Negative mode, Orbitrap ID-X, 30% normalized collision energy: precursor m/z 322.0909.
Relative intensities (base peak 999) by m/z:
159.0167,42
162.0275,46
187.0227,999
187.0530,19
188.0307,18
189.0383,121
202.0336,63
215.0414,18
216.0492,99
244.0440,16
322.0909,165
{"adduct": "[M-H]-", "formula": "C14H12F3N5O", "smiles": "OC(CNc1ccc2nnc(C(F)(F)F)n2n1)c1ccccc1", "name": "1-phenyl-2-{[3-(trifluoromethyl)-[1,2,4]triazolo[4,3-b]pyridazin-6-yl]amino}ethan-1-ol"}
